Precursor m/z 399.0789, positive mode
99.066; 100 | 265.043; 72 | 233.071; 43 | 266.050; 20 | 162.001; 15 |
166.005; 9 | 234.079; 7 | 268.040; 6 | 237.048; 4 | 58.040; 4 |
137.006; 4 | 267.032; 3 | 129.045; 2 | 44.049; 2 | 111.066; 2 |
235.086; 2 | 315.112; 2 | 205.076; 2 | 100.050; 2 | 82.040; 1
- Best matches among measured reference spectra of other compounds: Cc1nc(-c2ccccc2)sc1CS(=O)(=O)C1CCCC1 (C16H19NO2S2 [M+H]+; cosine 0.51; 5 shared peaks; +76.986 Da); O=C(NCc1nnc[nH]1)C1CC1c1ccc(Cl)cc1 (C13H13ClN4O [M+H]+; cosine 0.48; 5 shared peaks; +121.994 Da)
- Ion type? [M+H]+
- Best-fit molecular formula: C18H15ClN6OS
- Please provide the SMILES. Cc1nnc(SCc2nc3ccccc3c(=O)n2-c2ccccc2Cl)n1N
- Instrument: Orbitrap ID-X
- CE: 60% (normalized)
